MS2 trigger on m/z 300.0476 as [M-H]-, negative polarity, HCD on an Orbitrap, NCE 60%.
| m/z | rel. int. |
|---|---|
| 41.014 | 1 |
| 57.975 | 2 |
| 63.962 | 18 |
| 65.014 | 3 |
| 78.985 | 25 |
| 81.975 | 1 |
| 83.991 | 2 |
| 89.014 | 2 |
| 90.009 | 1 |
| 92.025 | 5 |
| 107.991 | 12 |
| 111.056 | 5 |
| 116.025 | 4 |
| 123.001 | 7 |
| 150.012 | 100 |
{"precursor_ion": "C11H14N3O3S2-", "formula": "C11H15N3O3S2", "smiles": "S(C)(=O)(=O)Nc1cc(-c2nnc(C(C)C)o2)sc1C", "name": "N-{2-METHYL-5-[5-(PROPAN-2-YL)-1,3,4-OXADIAZOL-2-YL]THIOPHEN-3-YL}METHANESULFONAMIDE"}
